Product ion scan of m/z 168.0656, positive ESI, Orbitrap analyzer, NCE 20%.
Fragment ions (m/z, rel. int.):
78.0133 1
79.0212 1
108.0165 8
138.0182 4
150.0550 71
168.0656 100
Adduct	[M+H]+
Formula	C8H9NO3
Fragments	150.0550 C8H8NO2+; 138.0182 C6H4NO3+
Smiles	Cc1ccc(C(=O)O)c(=O)n1C
